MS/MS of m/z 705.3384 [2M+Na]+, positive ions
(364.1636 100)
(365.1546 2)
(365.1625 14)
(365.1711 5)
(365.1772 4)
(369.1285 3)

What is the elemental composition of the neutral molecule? C19H23N3O3. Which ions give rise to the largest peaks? 364.1636 C19H23N3NaO3+. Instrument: Bruker timsTOF Pro 2. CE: 20 eV. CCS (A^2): 265.4.
